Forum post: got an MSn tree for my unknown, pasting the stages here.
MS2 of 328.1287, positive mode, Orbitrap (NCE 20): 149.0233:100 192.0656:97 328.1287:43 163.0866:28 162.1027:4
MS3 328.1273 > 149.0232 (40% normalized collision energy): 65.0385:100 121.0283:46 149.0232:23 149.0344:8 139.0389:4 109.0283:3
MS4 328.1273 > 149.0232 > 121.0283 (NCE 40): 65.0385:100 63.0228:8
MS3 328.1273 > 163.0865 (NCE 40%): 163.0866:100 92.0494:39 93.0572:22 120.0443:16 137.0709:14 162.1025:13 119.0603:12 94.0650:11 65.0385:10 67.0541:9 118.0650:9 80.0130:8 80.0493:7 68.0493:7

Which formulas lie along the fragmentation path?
C17H18N3O4+ -(C9H13N3O)-> C8H5O3+ -(CO)-> C7H5O2+
C17H18N3O4+ -(C8H7NO3)-> C9H11N2O+
- Ionization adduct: [M+H]+
- Molecular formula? C17H17N3O4
- Translate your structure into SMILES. O=C(NCCn1nc(C2CC2)ccc1=O)c1ccc2c(c1)OCO2
